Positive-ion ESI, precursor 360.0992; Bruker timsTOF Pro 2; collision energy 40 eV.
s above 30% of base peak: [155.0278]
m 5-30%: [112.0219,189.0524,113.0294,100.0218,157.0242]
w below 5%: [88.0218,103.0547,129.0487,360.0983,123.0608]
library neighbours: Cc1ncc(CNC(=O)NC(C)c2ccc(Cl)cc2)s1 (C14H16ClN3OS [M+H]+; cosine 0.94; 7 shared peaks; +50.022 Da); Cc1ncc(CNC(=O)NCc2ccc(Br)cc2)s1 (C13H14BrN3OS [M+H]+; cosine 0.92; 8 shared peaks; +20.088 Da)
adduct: [M+H]+
candidate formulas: C18H18NO5P (-0.9 ppm), C15H16F3N3O2S (+1.1 ppm), C12H18ClN7O2S (-3.3 ppm), C8H13F4N9OS (+5.4 ppm), C15H14ClN7O2 (+6.1 ppm); 108 CHNOPSFCl formulas within 10 ppm
formula: C15H16F3N3O2S
groups: urea, benzene ring, thiazole, trifluoromethyl
smiles: Cc1ncc(CNC(=O)NC(C)c2ccc(OC(F)(F)F)cc2)s1
